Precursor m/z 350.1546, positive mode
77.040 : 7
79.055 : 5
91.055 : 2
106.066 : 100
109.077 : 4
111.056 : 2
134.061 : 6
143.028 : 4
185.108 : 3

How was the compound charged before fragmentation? [M+H]+
Candidate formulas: C17H23N3O3S (+3.8 ppm), C12H24ClN7OS (+6.2 ppm), C12H23F4N3O2S (+7.5 ppm), C10H20FN9O2S (+8.2 ppm); 58 CHNOPSFCl formulas within 10 ppm
Q: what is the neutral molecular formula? C17H23N3O3S
Main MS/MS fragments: 134.061 C8H8NO+; 106.066 C7H8N+; 77.040 C6H5+
Top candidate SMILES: Cc1nc(S(=O)(=O)Cc2ccc(C(N)=O)cc2)n(CC(C)C)c1C
Identified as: 4-({[4,5-dimethyl-1-(2-methylpropyl)-1H-imidazol-2-yl]sulfonyl}methyl)benzamide
Instrument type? Bruker timsTOF Pro 2
Collision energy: 60 eV
CCS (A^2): 176.2
